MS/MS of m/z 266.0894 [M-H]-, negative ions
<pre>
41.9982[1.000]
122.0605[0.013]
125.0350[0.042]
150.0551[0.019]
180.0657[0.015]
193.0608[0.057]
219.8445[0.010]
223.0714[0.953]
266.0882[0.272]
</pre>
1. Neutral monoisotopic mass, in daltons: 267.0968
2. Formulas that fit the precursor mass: C10H13N5O4 (-0.3 ppm), C10H21NO3S2 (+1.5 ppm), C10H19ClFN3S (-2.1 ppm), C7H14FN5O5 (-4.6 ppm), C11H14FN5S (+4.8 ppm); 9 CHNOPSFCl formulas within 5 ppm
3. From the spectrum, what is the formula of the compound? C10H13N5O4
4. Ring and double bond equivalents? 7
5. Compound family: Nucleosides, nucleotides, and analogues > Pyrimidine nucleosides > Pyrimidine 2,3-dideoxyribonucleosides
6. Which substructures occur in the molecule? alcohol, pyrimidine
7. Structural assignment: C(O)C1OC(n2cc(C)c(=O)[nH]c2=O)CC1N=[N+]=[N-]
8. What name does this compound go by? zidovudine [azt]
9. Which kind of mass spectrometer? Orbitrap ID-X
10. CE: NCE 15/20/60 merged
